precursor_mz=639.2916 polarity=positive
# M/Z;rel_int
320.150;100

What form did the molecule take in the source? [2M+H]+
Anyone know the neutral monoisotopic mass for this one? 319.1420
Molecular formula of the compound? C17H21NO5
Precursor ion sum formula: C34H43N2O10+
Peak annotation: 320.150 C17H22NO5+
MS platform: Bruker timsTOF Pro 2
CE: 20 eV
CCS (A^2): 238.0
